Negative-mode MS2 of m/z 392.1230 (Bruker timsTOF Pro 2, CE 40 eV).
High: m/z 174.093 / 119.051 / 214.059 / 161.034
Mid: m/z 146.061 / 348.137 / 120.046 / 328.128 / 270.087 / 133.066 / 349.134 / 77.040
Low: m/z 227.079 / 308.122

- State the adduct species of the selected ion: [M-H]-
- Identify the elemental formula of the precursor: C19H17F3N3O3-
- Composition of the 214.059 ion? C9H7F3N3-
- What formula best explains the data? C19H18F3N3O3
- Connectivity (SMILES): O=C(O)c1cccc(C(=O)NC2CCN(c3ccc(C(F)(F)F)cn3)CC2)c1
